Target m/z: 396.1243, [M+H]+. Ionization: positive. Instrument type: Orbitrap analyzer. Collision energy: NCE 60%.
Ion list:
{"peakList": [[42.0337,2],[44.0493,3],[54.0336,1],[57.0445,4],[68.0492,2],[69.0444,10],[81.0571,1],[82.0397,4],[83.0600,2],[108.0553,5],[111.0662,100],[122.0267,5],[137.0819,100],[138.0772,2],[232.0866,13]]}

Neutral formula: C17H22ClN5O2S. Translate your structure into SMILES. CC(NS(C)(=O)=O)c1nnc(N2CC=C(c3cccc(Cl)c3)CC2)n1C.
